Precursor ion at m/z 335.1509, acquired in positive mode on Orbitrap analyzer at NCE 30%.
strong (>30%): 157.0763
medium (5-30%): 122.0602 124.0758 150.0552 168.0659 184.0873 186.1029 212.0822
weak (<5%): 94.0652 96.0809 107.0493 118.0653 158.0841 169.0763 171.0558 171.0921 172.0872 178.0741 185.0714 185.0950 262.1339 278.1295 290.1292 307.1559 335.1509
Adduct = [M+H-H2O]+
Neutral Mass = 352.1535
Formula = C19H20N4O3
Groups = amide; alcohol; benzene ring; pyrazole
Smiles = C(=O)(NCC(O)c1ccc(-n2cccn2)cc1)c1noc2c1CCCC2
